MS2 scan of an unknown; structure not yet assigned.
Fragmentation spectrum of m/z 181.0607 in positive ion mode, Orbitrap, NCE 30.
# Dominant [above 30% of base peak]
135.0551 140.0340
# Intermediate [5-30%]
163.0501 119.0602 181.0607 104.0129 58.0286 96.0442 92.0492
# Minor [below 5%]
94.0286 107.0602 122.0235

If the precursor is [M+H]+, then M = 181.0607 - 1.0073 = 180.0534 Da.
Accurate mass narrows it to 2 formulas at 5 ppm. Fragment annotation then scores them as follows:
C8H8N2O3 -0.4 ppm, 100%
C6H10F2N2S +0.8 ppm, 28%
Assigning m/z 135.0551 as C7H7N2O+ works for C8H8N2O3; the same peak has no subformula in C6H10F2N2S.
Fragment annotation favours C8H8N2O3, with a -0.4 ppm error and RDBE of 6.
Proposed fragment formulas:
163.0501 C8H7N2O2+, loss of water (H2O)
135.0551 C7H7N2O+, loss of formic acid (or H2O + CO) (CH2O2)
119.0602 C7H7N2+, loss of CH2O3
104.0129 C6H2NO+, loss of C2H7NO2
96.0442 C5H6NO+, loss of C3H3NO2
92.0492 C6H6N+, loss of C2H3NO3
58.0286 C2H4NO+, loss of C6H5NO2
All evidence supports C8H8N2O3 with the connectivity CNC(=O)c1cccc(C(=O)O)n1.
